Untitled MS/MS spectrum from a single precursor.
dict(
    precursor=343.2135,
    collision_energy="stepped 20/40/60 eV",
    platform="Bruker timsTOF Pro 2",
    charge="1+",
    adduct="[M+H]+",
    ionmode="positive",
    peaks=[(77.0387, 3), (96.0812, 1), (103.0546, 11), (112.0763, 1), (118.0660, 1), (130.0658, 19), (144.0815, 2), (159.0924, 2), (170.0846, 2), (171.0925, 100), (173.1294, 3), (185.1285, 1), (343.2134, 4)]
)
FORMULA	C19H26N4O2
SMILES	CNC(=O)CC1(O)CCCN(Cc2cnc(C)n2-c2ccccc2)C1
